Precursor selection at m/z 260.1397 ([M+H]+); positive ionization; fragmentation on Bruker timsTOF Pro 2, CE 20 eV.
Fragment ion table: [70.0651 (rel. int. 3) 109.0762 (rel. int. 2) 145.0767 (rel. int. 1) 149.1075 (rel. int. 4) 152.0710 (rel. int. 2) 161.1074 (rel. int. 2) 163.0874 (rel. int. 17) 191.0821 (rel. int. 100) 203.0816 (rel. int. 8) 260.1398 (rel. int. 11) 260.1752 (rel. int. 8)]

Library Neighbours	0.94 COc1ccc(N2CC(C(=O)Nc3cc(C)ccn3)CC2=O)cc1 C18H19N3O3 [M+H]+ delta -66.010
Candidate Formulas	C6H19ClFN7O (+0.2 ppm), C14H17N3O2 (+1.3 ppm), C9H18ClN7 (+4.6 ppm), C8H19F2N3O4 (-7.5 ppm); 12 CHNOPSFCl formulas within 10 ppm
Formula	C14H17N3O2
Fragments	203.0816 C11H11N2O2+; 191.0821 C10H11N2O2+; 163.0874 C9H11N2O+; 149.1075 C9H13N2+; 70.0651 C4H8N+
Groups	amide, lactam, pyridine
Smiles	C1(N2CC(C(=O)Nc3cccc(C)n3)CC2=O)CC1
Name	1-cyclopropyl-N-(6-methylpyridin-2-yl)-5-oxopyrrolidine-3-carboxamide
